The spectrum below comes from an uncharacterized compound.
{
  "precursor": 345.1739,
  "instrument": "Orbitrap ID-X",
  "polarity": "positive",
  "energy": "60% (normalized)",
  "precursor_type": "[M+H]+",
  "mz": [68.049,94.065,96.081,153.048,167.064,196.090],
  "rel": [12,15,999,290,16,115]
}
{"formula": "C18H24N4OS", "smiles": "Cc1nnc(C2CCN(CC(=O)Nc3ccc(C)c(C)c3)CC2)s1"}
